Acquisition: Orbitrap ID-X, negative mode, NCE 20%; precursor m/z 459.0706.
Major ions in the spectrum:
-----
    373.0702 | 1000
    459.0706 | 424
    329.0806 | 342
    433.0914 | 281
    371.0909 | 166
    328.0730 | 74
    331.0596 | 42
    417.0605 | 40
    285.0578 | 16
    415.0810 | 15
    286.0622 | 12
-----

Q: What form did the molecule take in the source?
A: [M-H]-
Q: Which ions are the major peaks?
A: 373.0702 C22H13O6-; 371.0909 C23H15O5-; 331.0596 C20H11O5-; 329.0806 C21H13O4-; 328.0730 C21H12O4-
Q: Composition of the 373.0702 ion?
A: C22H13O6-
Q: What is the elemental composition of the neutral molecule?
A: C25H16O9
Q: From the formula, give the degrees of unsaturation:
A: 18
Q: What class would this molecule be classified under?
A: Benzopyrans / 1-benzopyrans
Q: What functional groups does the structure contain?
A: carboxylic acid, ester, lactone, benzene ring
Q: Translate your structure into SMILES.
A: CC(=O)Oc1ccc2c(c1)Oc1cc(OC(C)=O)ccc1C21OC(=O)c2cc(C(=O)O)ccc21
Q: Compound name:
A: 5-Carboxyfluorescein diacetate
